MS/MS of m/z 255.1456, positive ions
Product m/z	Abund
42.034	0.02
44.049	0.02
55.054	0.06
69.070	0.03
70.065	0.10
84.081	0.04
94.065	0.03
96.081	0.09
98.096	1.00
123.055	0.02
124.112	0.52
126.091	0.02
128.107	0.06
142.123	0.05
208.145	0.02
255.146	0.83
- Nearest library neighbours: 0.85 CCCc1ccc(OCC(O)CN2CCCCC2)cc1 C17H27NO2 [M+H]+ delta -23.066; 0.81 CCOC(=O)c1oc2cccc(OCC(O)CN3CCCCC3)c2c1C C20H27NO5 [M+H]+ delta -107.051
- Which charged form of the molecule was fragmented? [M+H]+
- Formulas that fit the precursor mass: C11H18N4O3 (+1.7 ppm), C9H20F2N4S (+2.6 ppm), C8H19FN4O4 (-2.8 ppm), C9H23N2O4P (-4.8 ppm)
- Formula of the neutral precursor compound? C11H18N4O3
- Assign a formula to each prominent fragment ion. 124.112 C8H14N+; 98.096 C6H12N+; 70.065 C4H8N+
- Which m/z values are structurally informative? 84.081 = tetrahydropyridinium (piperidine type)
- Functional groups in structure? alcohol; tertiary amine; nitro; piperidine; imidazole
- Chemical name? Pimonidazole
- Elucidated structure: O=[N+]([O-])c1nccn1CC(O)CN1CCCCC1
- Instrument: Orbitrap ID-X
- Collision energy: stepped or merged NCE 20/45/60
